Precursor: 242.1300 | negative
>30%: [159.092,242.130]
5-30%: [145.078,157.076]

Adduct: [M-H]-
Formula: C14H17N3O
Fragments: 159.092 C10H11N2-; 157.076 C10H9N2-; 145.078 C9H9N2-
Smiles: Cc1cc2ncn(CC(=O)NC3CC3)c2cc1C
Name: N-cyclopropyl-2-(5,6-dimethyl-1H-1,3-benzodiazol-1-yl)acetamide
Instrument: Bruker timsTOF Pro 2
Collision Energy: stepped 20/40/60 eV
Ccs: 164.0
